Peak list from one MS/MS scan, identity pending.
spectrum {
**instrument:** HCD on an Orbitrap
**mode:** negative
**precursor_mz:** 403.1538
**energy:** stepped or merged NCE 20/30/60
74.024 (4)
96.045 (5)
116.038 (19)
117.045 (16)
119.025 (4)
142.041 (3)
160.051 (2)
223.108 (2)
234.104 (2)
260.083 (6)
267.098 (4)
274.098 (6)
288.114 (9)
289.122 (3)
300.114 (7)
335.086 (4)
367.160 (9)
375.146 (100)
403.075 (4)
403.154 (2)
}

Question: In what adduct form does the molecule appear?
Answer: [M-H]-
Question: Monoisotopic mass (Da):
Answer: 404.1597
Question: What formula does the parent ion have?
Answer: C21H19N6O3-
Question: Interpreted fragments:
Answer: 375.146 C21H19N4O3-; 117.045 C7H5N2-; 116.038 C7H4N2-; 96.045 C5H6NO-; 74.024 C2H4NO2-
Question: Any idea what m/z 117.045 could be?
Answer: C7H5N2-
Question: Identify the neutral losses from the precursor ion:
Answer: N2 (nitrogen) to 375.146
Question: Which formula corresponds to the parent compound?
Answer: C21H20N6O3
Question: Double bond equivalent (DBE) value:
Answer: 15
Question: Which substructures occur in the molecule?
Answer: amide, lactam, benzene ring, morpholine
Question: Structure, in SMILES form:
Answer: C1(CC2CN(C(=O)c3cccc(-n4cnnn4)c3)c3ccccc32)COCC(=O)N1
